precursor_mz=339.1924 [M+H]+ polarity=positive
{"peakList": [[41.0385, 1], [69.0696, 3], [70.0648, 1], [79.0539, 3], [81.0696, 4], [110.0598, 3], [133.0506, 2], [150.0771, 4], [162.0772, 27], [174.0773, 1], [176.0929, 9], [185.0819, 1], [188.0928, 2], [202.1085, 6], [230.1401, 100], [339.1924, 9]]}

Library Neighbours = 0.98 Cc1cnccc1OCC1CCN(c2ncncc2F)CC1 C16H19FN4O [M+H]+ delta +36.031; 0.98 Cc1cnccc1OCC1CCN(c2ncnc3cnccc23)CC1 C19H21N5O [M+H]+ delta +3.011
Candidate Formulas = C18H22N6O (-1.1 ppm), C17H32ClFOS (+1.4 ppm), C16H32FO2PS (+1.9 ppm), C15H31FN2OS2 (-3.1 ppm); 18 CHNOPSFCl formulas within 5 ppm
Formula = C18H22N6O
Smiles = Cc1cccnc1OCC1CCN(c2ncnc3c2cnn3C)CC1
Instrument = Orbitrap ID-X
Collision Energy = merged NCE 20/30/60
